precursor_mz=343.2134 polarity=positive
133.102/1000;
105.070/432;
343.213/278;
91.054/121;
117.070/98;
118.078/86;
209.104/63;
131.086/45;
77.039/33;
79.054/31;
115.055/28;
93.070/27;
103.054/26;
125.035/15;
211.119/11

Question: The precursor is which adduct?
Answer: [M+H]+
Question: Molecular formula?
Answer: C19H26N4O2
Question: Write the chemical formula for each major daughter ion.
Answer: 133.102 C10H13+, 118.078 C9H10+, 117.070 C9H9+, 105.070 C8H9+, 91.054 C7H7+
Question: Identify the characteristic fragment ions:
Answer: 91.054 = benzyl/tropylium, 77.039 = phenyl
Question: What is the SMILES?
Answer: Cc1n[nH]c(C(=O)N2CCN(Cc3ccc(C(C)C)cc3)CC2)c1O
Question: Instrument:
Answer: Bruker timsTOF Pro 2
Question: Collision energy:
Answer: 20/40/60 eV combined
Question: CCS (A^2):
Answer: 194.6
